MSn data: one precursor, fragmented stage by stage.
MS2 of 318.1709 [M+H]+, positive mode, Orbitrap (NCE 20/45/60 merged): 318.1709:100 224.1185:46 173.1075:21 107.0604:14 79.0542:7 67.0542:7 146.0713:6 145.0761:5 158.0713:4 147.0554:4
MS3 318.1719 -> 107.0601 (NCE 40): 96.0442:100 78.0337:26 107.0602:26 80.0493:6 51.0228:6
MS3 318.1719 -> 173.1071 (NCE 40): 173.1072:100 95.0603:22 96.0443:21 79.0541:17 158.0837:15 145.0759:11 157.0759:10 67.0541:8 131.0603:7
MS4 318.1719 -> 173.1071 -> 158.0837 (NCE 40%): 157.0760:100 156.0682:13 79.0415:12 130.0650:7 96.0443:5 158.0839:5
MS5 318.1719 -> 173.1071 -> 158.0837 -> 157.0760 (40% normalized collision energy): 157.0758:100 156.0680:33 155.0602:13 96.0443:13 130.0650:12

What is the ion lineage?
C19H20N5+ -(C13H13N3)-> C6H7N2+
C19H20N5+ -(C8H7N3)-> C11H13N2+ -(CH3)-> C10H10N2+ -(H)-> C10H9N2+
Candidate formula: C19H19N5. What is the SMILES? c1ccc(N2CC3CCN(c4cnc5ccccc5n4)C3C2)nc1. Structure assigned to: 2-[5-(pyridin-2-yl)-octahydropyrrolo[3,4-b]pyrrol-1-yl]quinoxaline.
